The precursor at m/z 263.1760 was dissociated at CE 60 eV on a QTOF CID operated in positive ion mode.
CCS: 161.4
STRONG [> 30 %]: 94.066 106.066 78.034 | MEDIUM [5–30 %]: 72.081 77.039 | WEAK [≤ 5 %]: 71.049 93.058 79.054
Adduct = [M+H]+
Formula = C15H22N2O2
Smiles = CCCN(CCc1ccccn1)C(=O)C1(O)CCC1
